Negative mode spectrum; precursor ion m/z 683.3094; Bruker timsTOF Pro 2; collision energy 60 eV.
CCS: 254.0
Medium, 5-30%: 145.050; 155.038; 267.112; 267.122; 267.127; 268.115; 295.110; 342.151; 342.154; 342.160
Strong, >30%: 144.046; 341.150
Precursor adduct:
[2M-H]-
Based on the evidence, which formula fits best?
C19H22N2O4
Q: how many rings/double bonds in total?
10
Name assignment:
ethyl 1-(1-oxo-1,2-dihydroisoquinoline-3-amido)cyclohexane-1-carboxylate
Structure, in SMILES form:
CCOC(=O)C1(NC(=O)c2cc3ccccc3c(=O)[nH]2)CCCCC1
